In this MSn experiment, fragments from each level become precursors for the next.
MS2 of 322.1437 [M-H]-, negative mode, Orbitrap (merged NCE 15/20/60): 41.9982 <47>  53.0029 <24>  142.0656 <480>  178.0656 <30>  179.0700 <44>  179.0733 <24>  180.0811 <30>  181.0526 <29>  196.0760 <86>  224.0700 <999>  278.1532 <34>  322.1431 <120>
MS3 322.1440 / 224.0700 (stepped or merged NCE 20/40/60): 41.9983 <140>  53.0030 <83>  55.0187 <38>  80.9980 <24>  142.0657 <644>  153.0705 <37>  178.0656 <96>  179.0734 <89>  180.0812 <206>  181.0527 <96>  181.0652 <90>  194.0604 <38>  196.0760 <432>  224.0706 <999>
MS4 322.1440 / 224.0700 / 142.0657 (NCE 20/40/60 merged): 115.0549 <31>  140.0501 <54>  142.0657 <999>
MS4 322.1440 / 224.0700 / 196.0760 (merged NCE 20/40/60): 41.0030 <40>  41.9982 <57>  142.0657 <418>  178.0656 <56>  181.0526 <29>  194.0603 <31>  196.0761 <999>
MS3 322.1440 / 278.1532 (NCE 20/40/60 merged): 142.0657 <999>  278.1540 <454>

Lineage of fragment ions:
C20H20NO3-, minus C6H10O gives C14H10NO2-, minus C4H2O2 gives C10H8N-
C20H20NO3-, minus C6H10O gives C14H10NO2-, minus CO gives C13H10NO-
C20H20NO3-, minus CO2 gives C19H20NO-
formula	C20H21NO3
smiles	O=C1CC(C(=O)Nc2cccc3ccccc23)C2(CCCCC2)O1
